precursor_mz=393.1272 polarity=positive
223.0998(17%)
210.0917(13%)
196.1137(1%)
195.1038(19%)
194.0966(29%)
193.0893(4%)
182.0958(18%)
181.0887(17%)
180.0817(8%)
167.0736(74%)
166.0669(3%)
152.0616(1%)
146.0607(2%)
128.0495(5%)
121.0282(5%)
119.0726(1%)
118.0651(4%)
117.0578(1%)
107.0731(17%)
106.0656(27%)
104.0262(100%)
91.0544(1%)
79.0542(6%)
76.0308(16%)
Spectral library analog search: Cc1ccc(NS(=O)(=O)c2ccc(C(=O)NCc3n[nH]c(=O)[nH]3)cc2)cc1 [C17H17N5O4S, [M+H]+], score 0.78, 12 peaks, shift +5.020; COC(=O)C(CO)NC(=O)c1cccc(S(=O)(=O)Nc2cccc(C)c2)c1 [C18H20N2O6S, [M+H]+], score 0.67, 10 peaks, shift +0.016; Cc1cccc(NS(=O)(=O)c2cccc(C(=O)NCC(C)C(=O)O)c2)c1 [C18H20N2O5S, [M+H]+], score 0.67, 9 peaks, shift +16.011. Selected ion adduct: [M+H]+. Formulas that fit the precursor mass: C22H20N2O3S (+1.2 ppm), C15H24ClF3O6 (-3.6 ppm), C12H26FN2O7PS (+4.3 ppm), C13H25N6O2PS2 (-4.8 ppm), C13H21ClF4N4O3 (-10.0 ppm); 165 CHNOPSFCl formulas within 10 ppm. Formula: C22H20N2O3S. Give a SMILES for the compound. Cc1ccc(NS(=O)(=O)c2ccc(C(=O)N3CCc4ccccc43)cc2)cc1. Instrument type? Bruker timsTOF Pro 2. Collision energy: 60 eV. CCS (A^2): 200.0.
